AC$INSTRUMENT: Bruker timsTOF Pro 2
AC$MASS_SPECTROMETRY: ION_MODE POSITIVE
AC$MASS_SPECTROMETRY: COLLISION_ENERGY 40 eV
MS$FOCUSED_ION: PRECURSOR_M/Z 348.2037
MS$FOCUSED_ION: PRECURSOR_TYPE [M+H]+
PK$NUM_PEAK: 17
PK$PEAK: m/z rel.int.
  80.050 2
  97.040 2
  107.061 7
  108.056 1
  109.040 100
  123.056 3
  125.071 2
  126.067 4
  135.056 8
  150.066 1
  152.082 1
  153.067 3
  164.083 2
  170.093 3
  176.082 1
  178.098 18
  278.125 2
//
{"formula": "C17H25N5O3", "smiles": "c1[nH]ncc1OC1COCC1NC(=O)c1cc(C)nn1C(CC)CC", "name": "3-methyl-1-(pentan-3-yl)-N-[(3S,4S)-4-(1H-pyrazol-4-yloxy)oxolan-3-yl]-1H-pyrazole-5-carboxamide"}
